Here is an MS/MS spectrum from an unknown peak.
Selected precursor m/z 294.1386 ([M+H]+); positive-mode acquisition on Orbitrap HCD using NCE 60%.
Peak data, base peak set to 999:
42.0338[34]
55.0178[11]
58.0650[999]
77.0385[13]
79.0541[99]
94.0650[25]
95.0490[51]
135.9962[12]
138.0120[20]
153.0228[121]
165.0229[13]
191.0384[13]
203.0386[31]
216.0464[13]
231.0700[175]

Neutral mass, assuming [M+H]+: 294.1386 - 1.0073 = 293.1313 Da.
Candidates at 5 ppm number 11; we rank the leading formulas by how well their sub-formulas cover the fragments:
C13H19N5OS +1.0 ppm, 100%
C11H21FN3O3P +3.0 ppm, 100%
C10H17F2N5O3 +4.7 ppm, 99%
C13H25ClNO2P +0.6 ppm, 97%
Tie-break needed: C13H19N5OS = C11H21FN3O3P on fragment coverage. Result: C13H19N5OS (+1.0 ppm, RDBE 7).
Interpretation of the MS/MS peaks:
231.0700 C11H11N4S+, loss of C2H9NO
153.0228 C5H5N4S+, loss of C8H15NO
95.0490 C6H7O+, loss of C7H13N5S
79.0541 C6H7+, loss of C7H13N5OS
58.0650 C3H8N+, loss of C10H12N4OS; dimethyliminium
The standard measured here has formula C13H19N5OS and structure C(N(C)C)C1(O)CCCN(c2ncnc3scnc23)C1.
